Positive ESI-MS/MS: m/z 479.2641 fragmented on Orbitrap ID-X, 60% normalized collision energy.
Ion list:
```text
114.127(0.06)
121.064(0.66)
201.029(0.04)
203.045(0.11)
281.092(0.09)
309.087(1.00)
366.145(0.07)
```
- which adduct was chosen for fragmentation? [M+H]+
- Neutral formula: C27H34N4O4
- SMILES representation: CCC1CCCCN1CCCNC(=O)c1ccc2c(=O)n(Cc3ccc(OC)cc3)c(=O)[nH]c2c1
